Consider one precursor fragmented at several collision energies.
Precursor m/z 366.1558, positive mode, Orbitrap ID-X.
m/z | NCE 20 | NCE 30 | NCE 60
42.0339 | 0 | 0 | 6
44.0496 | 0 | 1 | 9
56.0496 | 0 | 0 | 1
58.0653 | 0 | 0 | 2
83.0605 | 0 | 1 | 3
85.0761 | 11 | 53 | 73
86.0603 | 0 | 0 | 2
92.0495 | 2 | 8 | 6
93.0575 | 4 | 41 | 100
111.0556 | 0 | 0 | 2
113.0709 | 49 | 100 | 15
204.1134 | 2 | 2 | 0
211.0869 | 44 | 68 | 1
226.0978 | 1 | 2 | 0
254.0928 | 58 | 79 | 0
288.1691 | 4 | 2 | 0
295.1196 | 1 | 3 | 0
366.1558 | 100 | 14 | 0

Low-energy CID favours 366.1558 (C19H20N5O3+), whereas high-energy CID favours 93.0575 (C6H7N+).
{"adduct": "[M+H]+", "fragments": "254.0928 C14H12N3O2+; 113.0709 C5H9N2O+; 93.0575 C6H7N+; 85.0761 C4H9N2+", "formula": "C19H19N5O3", "smiles": "CN1CC(c2nc(-c3cccc(OCc4cccnc4)c3)no2)NCC1=O"}
